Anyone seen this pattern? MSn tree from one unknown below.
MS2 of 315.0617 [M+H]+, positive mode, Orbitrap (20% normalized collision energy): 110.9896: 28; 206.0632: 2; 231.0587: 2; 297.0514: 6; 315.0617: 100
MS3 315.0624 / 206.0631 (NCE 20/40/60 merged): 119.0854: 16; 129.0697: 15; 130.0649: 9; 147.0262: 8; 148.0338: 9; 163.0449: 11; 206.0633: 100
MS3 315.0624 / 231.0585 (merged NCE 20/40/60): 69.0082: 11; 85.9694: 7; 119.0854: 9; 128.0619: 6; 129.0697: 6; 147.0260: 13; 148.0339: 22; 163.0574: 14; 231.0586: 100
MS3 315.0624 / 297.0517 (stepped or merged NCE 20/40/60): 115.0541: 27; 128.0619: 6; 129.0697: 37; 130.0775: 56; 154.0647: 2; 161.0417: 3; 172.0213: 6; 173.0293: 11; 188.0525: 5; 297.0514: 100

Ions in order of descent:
C16H15N2OS2+, minus C4H4S gives C12H11N2OS+
C16H15N2OS2+, minus H2O gives C16H13N2S2+
Q: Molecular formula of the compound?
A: C16H14N2OS2
Q: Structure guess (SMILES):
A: Cc1ccc(C)c(-c2csc(NC(=O)c3cccs3)n2)c1
